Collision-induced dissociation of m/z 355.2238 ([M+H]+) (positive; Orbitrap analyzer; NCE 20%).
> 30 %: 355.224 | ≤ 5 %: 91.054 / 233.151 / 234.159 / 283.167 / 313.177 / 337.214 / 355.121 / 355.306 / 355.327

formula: C19H26N6O
smiles: n1c(NC(CC)CO)nc2c(ncn2C(C)C)c1NCc1ccccc1
name: roscovitine
reported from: Ophioparma ventosa
